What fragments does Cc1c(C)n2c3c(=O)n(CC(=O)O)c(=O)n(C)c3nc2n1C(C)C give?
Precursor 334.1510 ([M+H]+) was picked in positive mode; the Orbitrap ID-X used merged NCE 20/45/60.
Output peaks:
mz  Abundance  ion
334.1510  100  C15H20N5O4+
316.1406  14  C15H18N5O3+
292.1043  32  C12H14N5O4+
288.1459  35  C14H18N5O2+
246.0986  25  C11H12N5O2+
191.0927  23
163.0978  35
83.0239  16
